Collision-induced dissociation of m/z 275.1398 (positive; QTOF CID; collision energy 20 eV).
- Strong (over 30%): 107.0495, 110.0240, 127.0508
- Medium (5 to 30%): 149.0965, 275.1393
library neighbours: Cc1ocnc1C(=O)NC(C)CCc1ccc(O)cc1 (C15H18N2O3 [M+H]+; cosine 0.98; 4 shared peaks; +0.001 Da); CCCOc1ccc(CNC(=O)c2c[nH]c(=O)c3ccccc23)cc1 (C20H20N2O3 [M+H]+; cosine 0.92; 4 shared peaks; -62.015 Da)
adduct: [M+H]+
formula: C15H18N2O3
diagnostic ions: 107.0495 = hydroxybenzyl
smiles: C(CC(C)NC(=O)Cc1ccon1)c1ccc(O)cc1
